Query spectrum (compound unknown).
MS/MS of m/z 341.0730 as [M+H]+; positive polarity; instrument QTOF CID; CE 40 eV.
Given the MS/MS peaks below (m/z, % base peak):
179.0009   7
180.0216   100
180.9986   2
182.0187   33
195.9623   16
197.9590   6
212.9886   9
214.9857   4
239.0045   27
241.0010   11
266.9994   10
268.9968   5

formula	C15H17ClN2O3S
smiles	CCCn1c(SC(C)C(=O)OC)nc2cc(Cl)ccc2c1=O
